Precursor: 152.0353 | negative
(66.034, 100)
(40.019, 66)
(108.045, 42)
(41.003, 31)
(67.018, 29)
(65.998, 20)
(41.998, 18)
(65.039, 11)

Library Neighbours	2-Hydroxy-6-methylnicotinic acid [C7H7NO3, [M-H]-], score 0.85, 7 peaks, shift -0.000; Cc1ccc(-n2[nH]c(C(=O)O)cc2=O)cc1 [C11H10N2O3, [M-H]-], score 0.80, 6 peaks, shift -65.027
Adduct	[M-H]-
Candidate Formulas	C7H7NO3 (-0.1 ppm), C5H9F2NS (+1.3 ppm)
Formula	C7H7NO3
Fragments	108.045 C6H6NO-, 65.039 C5H5-
Rdbe	5
Class	Benzenoids > Benzene and substituted derivatives > Benzoic acids and derivatives
Smiles	Nc1ccc(C(=O)O)c(O)c1
Name	4-Aminosalicylic acid
Instrument	Orbitrap ID-X
Collision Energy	60% (normalized)
